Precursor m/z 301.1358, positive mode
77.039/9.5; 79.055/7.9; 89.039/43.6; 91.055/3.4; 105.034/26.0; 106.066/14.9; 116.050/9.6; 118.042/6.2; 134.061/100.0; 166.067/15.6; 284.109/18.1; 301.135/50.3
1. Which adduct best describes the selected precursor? [M+H]+
2. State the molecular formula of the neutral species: C17H17FN2O2
3. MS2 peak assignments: 284.109 C17H15FNO2+; 166.067 C9H9FNO+; 106.066 C7H8N+
4. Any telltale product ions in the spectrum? 91.055 = benzyl/tropylium
5. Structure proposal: CC1CN(C(=O)c2ccc(CN)cc2)c2ccc(F)cc2O1
6. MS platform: Bruker timsTOF Pro 2
7. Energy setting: 20/40/60 eV combined
8. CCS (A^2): 169.4
